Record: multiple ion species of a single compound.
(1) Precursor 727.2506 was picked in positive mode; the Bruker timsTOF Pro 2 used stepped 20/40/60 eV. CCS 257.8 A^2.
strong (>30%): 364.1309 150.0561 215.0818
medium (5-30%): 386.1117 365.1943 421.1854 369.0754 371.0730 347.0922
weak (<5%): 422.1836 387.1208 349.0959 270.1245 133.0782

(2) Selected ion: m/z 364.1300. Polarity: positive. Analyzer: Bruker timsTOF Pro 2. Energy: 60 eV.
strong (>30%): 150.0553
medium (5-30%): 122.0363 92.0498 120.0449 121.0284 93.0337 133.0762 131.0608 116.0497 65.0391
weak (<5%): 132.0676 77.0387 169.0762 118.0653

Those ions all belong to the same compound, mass 363.1217 from 727.2506 as [2M+H]+, 363.1227 from 364.1300 as [M+H]+.
Provide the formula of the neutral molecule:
C20H17N3O4
Fragmentation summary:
from the [M+H]+ precursor, 150.0553 C8H8NO2+, 121.0284 C7H5O2+, 120.0449 C7H6NO+, 93.0337 C6H5O+, 92.0498 C6H6N+
What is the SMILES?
C1C(C(=O)Nc2cccc3[nH]ccc23)CC(=O)N1c1ccc2c(c1)OCO2
